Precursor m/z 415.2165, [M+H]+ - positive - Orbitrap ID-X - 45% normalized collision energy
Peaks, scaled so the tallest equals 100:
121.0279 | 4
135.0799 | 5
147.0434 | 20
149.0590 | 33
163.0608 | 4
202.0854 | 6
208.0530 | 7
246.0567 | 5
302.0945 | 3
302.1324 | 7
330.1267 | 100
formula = C22H30N4O2S
name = 1-(4-ETHOXYBENZOYL)-4-{4-[(PIPERIDIN-1-YL)METHYL]-1,3-THIAZOL-2-YL}PIPERAZINE
smiles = C1CN(C(=O)c2ccc(OCC)cc2)CCN1c1nc(CN2CCCCC2)cs1
